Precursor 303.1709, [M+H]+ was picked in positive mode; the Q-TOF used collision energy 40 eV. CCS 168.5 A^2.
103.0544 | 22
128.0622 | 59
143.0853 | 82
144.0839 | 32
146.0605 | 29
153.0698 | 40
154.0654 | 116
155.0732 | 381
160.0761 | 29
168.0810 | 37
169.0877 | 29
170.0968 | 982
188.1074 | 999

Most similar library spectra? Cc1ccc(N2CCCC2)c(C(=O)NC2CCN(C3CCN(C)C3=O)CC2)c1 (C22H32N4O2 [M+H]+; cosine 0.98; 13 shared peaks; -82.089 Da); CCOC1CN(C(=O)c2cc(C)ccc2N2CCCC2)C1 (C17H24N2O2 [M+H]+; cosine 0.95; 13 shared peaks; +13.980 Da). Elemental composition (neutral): C17H22N2O3. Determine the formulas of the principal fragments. 188.1074 C12H14NO+, 170.0968 C12H12N+, 168.0810 C12H10N+, 155.0732 C11H9N+, 154.0654 C11H8N+, 143.0853 C11H11+, 128.0622 C10H8+. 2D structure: Cc1ccc(N2CCCC2)c(C(=O)N2CCC(C(=O)O)C2)c1.
